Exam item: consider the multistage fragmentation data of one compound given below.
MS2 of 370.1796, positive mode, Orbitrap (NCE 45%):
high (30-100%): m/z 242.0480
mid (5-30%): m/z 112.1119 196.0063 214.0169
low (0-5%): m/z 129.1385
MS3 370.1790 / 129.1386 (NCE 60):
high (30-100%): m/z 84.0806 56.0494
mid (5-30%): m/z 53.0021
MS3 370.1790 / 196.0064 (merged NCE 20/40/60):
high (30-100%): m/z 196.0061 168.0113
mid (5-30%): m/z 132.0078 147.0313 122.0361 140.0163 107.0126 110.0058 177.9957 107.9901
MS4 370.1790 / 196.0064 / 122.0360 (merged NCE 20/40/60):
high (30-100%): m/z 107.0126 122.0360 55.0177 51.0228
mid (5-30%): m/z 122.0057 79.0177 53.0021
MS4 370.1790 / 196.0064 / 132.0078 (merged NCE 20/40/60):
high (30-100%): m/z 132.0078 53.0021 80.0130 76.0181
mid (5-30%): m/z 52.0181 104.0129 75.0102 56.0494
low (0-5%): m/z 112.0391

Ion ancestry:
C17H28N3O4S+, minus C10H11NO4S gives C7H17N2+
C17H28N3O4S+, minus C9H22N2O gives C8H6NO3S+
Adduct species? [M+H]+
Molecular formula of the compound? C17H27N3O4S
Class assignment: Benzenoids > Benzene and substituted derivatives > Benzoic acids and derivatives
Putative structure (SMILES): CCN1CCCC1CNC(=O)c1cc(S(=O)(=O)CC)c(N)cc1OC
Chemical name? amisulpride
